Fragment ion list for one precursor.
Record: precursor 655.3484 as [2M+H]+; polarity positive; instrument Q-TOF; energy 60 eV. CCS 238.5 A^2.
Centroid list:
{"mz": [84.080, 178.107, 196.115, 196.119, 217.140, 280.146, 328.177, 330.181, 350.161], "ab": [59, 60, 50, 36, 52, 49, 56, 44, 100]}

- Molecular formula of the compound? C17H21N5O2
- Best-matching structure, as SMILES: Cc1ccccc1CC(=O)N1CCCC(n2cnc(C(N)=O)n2)C1
